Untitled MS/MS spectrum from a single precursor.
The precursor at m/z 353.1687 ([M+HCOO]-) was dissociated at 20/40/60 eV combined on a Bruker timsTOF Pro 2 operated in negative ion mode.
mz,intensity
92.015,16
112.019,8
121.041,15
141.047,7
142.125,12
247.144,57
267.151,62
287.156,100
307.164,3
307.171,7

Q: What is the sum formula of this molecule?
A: C14H23F3N2O2
Q: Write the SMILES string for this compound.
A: CC(CC(=O)N1CC(C(N)=O)C(C(F)(F)F)C1)C(C)(C)C
